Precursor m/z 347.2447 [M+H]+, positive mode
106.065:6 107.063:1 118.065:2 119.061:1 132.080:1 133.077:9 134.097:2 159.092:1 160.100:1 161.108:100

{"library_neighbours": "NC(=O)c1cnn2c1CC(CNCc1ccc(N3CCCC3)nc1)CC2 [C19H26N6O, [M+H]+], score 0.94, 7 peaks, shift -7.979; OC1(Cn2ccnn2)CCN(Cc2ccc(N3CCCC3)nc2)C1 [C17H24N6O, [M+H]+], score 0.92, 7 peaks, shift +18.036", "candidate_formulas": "C19H30N4O2 (+1.6 ppm), C18H35ClN2O2 (-3.7 ppm), C17H29F3N4 (+8.6 ppm), C14H28F2N8 (-8.9 ppm), C16H31F5N2 (-9.6 ppm); 17 CHNOPSFCl formulas within 10 ppm", "formula": "C19H30N4O2", "precursor_ion": "C19H31N4O2+", "name": "2-(3-hydroxy-1-{[6-(pyrrolidin-1-yl)pyridin-3-yl]methyl}piperidin-3-yl)-N,N-dimethylacetamide", "smiles": "c1cc(N2CCCC2)ncc1CN1CCCC(O)(CC(=O)N(C)C)C1", "instrument": "Bruker timsTOF Pro 2", "collision_energy": "20/40/60 eV combined", "ccs": "190.3"}
